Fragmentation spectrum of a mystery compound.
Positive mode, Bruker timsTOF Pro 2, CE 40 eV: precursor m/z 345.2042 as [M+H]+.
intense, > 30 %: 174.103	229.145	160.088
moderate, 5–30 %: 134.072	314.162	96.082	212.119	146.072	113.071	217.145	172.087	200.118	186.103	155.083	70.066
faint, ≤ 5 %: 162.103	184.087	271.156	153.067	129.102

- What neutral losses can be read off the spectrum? CH5N (methylamine) to 314.162
- Molecular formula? C17H24N6O2
- Best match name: 1-{3-[4-(1H-1,3-benzodiazol-2-yl)-1,4-diazepan-1-yl]propanoyl}-3-methylurea
- Which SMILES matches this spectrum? C1CN(CCC(=O)NC(=O)NC)CCN(c2nc3ccccc3[nH]2)C1
